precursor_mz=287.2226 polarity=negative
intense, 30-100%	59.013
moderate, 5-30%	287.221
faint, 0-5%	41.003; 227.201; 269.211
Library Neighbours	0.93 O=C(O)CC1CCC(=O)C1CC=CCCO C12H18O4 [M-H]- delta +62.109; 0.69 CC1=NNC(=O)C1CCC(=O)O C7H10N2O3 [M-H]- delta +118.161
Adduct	[M-H]-
Candidate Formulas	C16H32O4 (-0.6 ppm), C17H33FS (+4.1 ppm)
Formula	C16H32O4
Fragments	227.201 C14H27O2-, 59.013 C2H3O2-
Neutral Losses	C2H4O2 (acetic acid) to 227.201
Diagnostic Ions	59.013 = acetate or sugar cross-ring ion
Class	Lipids and lipid-like molecules > Fatty Acyls > Fatty acids and conjugates
Smiles	CC(O)CCCCCCCCCCCC(O)CC(=O)O
Name	3,15-dihydroxyhexadecanoic acid
Instrument	Orbitrap ID-X
Collision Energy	30% (normalized)
